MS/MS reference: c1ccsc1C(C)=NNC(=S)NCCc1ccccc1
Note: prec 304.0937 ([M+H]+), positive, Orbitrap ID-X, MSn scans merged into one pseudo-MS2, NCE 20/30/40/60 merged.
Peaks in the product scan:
over 30%	105.0696	110.0057	124.0213	125.0291	126.0369	183.0044
5 to 30%	108.0027
